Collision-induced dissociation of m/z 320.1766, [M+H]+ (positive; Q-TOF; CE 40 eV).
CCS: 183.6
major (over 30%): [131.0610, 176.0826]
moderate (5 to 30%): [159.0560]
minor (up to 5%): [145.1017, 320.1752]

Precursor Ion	C20H22N3O+
Fragments	176.0826 C9H10N3O+; 159.0560 C9H7N2O+; 131.0610 C8H7N2+
Formula	C20H21N3O
Smiles	CC1(NC(=O)Cc2c[nH]c3ncccc23)CCCc2ccccc21
